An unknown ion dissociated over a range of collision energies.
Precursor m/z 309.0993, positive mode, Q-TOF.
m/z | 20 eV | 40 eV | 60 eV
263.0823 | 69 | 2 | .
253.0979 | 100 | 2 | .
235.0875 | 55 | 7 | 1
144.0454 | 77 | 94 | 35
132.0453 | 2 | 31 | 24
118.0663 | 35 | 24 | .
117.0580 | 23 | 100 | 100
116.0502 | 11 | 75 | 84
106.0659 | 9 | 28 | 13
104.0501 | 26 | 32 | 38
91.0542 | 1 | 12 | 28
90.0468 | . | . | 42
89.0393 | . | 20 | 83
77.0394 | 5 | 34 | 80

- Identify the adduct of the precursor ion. [M+H]+
- Chemical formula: C16H12N4O3
- Proposed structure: c1ccccc1-n1cc(C(=O)Nc2cccc(C(=O)O)c2)nn1
